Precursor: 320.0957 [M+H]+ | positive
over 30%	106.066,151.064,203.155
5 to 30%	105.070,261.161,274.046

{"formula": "C16H17NO4S", "fragments": "151.064 C8H9NO2+, 106.066 C7H8N+, 105.070 C8H9+", "groups": "carboxylic acid; aniline nitrogen; sulfonamide; benzene ring", "smiles": "CCc1ccccc1S(=O)(=O)Nc1ccc(CC(=O)O)cc1", "instrument": "Bruker timsTOF Pro 2", "collision_energy": "stepped 20/40/60 eV", "ccs": "187.0"}
